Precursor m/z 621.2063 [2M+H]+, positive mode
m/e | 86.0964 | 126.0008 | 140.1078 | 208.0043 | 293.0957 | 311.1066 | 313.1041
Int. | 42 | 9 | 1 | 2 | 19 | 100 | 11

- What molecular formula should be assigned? C14H18N2O4S
- Precursor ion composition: C28H37N4O8S2+
- Main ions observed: 293.0957 C14H17N2O3S+; 126.0008 C5H4NOS+; 86.0964 C5H12N+
- In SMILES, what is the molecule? CC(C)CN1CC(C(=O)Nc2cc(C(=O)O)cs2)CC1=O
- MS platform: Bruker timsTOF Pro 2
- CE: 40 eV
- CCS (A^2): 242.2
